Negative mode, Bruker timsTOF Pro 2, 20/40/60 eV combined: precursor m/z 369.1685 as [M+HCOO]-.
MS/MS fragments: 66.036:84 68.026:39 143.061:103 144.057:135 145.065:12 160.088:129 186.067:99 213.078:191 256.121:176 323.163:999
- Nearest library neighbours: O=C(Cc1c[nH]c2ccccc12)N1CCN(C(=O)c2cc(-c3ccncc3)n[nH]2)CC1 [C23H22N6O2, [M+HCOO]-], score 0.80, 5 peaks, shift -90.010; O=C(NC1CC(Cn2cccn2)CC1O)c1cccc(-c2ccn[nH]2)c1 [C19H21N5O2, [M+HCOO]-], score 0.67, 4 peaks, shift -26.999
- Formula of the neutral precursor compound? C17H20N6O
- Interpreted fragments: 323.163 C17H19N6O-, 256.121 C13H14N5O-, 213.078 C11H9N4O-
- Structure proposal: CC(NC(=O)NCCn1cccc1)c1cccc(-n2cncn2)c1
